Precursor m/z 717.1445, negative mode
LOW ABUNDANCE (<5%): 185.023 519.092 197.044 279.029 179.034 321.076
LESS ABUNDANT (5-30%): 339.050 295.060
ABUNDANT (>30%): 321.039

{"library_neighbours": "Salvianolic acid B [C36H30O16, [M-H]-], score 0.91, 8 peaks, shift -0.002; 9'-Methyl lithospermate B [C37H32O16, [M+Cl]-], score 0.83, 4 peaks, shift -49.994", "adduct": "[M-H]-", "formula": "C36H30O16", "fragments": "519.092 C27H19O11-; 339.050 C18H11O7-; 321.039 C18H9O6-; 295.060 C17H11O5-; 197.044 C9H9O5-; 185.023 C11H5O3-", "class": "Phenylpropanoids and polyketides / Stilbenes", "smiles": "Oc1cc(CC(OC(=O)C=Cc2ccc(O)c(O)c2C(=Cc2ccc(O)c(O)c2)C(=O)OC(Cc2ccc(O)c(O)c2)C(=O)O)C(=O)O)ccc1O", "name": "Salvianolic acid E", "reported_from": "Salvia miltiorrhiza", "instrument": "Orbitrap ID-X", "collision_energy": "NCE 30"}
